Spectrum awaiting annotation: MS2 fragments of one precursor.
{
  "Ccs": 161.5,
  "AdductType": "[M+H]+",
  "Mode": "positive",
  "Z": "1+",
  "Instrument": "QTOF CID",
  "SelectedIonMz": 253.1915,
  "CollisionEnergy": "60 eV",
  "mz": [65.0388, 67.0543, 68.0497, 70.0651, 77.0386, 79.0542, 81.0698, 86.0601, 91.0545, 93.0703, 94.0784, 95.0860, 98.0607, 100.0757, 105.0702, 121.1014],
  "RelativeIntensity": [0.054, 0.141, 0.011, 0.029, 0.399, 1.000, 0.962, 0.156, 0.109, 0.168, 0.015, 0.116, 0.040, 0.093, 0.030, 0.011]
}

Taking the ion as [M+H]+, the neutral mass is 253.1915 - 1.0073 = 252.1842 Da.
My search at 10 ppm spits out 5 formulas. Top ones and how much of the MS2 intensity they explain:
C7H24N8S -1.0 ppm, 8%
C14H24N2O2 +1.8 ppm, 100%
C9H25ClN6 +5.2 ppm, 0%
C7H21FN8O +7.9 ppm, 10%
On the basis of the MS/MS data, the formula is C14H24N2O2 (+1.8 ppm; 4 rings and double bonds).
Fragment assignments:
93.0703 C7H9+, loss of C7H16N2O2
86.0601 C4H8NO+, loss of C10H17NO
81.0698 C6H9+, loss of C8H16N2O2
79.0542 C6H7+, loss of C8H18N2O2
77.0386 C6H5+, loss of C8H20N2O2
Conclusion: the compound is CC1=CCCC(C)C1CN1CCOC(C(N)=O)C1, formula C14H24N2O2.
